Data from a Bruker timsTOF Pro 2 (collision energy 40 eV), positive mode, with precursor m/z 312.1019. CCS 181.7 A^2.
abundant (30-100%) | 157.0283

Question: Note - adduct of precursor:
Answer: [M+H]+
Question: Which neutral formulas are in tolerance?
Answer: C16H14ClN5 (+2.7 ppm), C18H14FNO3 (-3.7 ppm), C9H17N3O9 (-6.0 ppm), C11H20ClFN3O2P (-6.3 ppm); 49 CHNOPSFCl formulas within 10 ppm
Question: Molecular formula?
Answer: C16H14ClN5
Question: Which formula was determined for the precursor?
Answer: C16H15ClN5+
Question: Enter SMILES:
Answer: N#Cc1ccc(C2=CCN(c3ncnc(N)c3Cl)CC2)cc1
